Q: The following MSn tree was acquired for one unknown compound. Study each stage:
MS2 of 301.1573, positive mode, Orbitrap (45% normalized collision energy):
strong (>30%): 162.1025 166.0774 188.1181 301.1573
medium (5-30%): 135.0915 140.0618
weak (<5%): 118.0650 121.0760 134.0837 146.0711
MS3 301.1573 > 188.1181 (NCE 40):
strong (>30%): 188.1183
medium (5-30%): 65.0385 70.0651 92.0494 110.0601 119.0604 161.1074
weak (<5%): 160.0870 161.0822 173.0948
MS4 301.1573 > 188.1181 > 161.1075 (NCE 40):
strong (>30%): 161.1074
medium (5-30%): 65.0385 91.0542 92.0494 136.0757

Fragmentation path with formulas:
C15H18FN6+ -(C4H4FN3)-> C11H14N3+ -(CHN)-> C10H13N2+
Adduct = [M+H]+
Formula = C15H17FN6
Smiles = Fc1cncnc1N1CCN(c2cc(C3CC3)ncn2)CC1
